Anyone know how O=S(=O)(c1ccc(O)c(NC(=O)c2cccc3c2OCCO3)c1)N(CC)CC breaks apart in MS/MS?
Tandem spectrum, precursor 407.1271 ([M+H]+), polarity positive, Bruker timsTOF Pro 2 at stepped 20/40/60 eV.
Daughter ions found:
mz: [407.128,334.039,316.028,270.076,163.040,135.044,107.050,107.013,74.097,72.081]
h: [107,150,36,25,999,20,24,70,22,23]
annotation: ["C19H23N2O6S+","C15H12NO6S+","C15H10NO5S+","C15H12NO4+","C9H7O3+","C8H7O2+","C7H7O+","C6H3O2+","C4H12N+","C4H10N+"]
